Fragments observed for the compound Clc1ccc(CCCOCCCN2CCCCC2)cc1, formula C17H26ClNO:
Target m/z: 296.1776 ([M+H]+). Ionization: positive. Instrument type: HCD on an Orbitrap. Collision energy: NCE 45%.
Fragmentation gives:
big peaks [30-100%]	98.096	126.128
mid-size peaks [5-30%]	125.015
small peaks [0-5%]	70.065	296.179
